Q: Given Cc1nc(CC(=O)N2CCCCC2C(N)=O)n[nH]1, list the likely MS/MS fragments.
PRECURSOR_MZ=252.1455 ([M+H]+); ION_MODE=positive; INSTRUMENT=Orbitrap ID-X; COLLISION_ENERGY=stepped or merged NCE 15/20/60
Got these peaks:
84.080|100 "C5H10N+" / 207.124|99 "C10H15N4O+" / 235.119|69 "C11H15N4O2+" / 114.066|32 / 129.102|8 "C6H13N2O+" / 124.050|7 "C5H6N3O+" / 56.049|7 "C3H6N+" / 252.146|5 "C11H18N5O2+" / 42.034|4 "C2H4N+" / 96.056|3 "C4H6N3+"
